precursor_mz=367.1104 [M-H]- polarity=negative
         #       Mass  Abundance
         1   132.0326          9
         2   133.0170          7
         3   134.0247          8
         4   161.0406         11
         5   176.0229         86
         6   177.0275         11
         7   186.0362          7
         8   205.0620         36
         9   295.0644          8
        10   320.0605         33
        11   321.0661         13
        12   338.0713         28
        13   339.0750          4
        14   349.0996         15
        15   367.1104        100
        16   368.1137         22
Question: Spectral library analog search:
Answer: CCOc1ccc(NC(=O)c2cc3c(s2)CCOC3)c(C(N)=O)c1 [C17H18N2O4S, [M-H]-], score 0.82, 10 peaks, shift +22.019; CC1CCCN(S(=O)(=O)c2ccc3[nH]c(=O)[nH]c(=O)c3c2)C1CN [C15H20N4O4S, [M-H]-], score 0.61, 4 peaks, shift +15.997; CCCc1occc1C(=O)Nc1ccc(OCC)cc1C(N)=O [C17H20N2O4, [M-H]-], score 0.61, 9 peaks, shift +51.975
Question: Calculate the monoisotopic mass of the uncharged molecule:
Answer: 368.1172
Question: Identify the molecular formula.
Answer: C20H17FN2O4
Question: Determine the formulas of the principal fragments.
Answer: 349.0996 C20H14FN2O3-, 338.0713 C18H11FN2O4-, 320.0605 C18H9FN2O3-, 205.0620 C10H9N2O3-, 176.0229 C8H4N2O3-
Question: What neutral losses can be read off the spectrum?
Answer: H2O (water) to 349.0996
Question: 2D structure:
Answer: c1cc(OCC)cc(C(N)=O)c1NC(=O)c1ccc(-c2ccc(F)cc2)o1
Question: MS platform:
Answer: Bruker timsTOF Pro 2
Question: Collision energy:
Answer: stepped 20/40/60 eV
Question: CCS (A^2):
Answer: 192.5
